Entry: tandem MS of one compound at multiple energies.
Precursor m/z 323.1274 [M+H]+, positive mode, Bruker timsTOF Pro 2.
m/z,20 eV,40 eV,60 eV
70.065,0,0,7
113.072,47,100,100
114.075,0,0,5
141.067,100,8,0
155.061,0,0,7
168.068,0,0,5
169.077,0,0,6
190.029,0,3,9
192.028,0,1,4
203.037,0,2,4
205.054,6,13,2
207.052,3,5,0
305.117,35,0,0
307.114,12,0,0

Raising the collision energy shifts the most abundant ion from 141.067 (C6H9N2O2+) to 113.072 (C5H9N2O+).
1. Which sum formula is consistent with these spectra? C15H19ClN4O2
2. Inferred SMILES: O=C(CN1CCCNC1=O)Nc1cc(Cl)ccc1NC1CC1
3. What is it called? N-[5-chloro-2-(cyclopropylamino)phenyl]-2-(2-oxo-1,3-diazinan-1-yl)acetamide
